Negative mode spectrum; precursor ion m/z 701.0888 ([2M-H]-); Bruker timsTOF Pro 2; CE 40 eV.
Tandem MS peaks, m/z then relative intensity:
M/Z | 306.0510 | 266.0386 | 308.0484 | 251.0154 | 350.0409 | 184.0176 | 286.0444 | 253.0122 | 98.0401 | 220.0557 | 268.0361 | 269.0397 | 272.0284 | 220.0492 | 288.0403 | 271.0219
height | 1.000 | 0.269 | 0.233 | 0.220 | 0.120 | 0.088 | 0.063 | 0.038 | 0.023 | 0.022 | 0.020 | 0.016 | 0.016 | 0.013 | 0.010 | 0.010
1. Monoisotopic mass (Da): 351.0485
2. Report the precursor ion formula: C28H25Cl2F6N2O8-
3. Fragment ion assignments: 306.0510 C13H12ClF3NO2-, 266.0386 C13H10ClFNO2-, 184.0176 C8H7ClNO2-
4. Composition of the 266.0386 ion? C13H10ClFNO2-
5. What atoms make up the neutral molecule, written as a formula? C14H13ClF3NO4
6. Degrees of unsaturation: 7
7. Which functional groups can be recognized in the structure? carboxylic acid; amide; methoxy; benzene ring; pyrrolidine; trifluoromethyl; aryl chloride
8. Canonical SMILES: COc1cc(C(=O)N2CCC(C(=O)O)(C(F)(F)F)C2)ccc1Cl
